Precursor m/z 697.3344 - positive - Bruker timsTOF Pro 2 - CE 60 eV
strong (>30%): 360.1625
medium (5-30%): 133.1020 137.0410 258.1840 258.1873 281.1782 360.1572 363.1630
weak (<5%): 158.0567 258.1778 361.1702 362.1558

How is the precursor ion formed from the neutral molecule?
[2M+Na]+
Top-ranked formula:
C18H27NO3S
Give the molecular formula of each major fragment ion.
133.1020 C10H13+
Rings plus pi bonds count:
6
What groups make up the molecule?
amide; sulfone; benzene ring
Structure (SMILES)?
CC1CC(C(=O)Nc2ccccc2CS(C)(=O)=O)CC(C)(C)C1
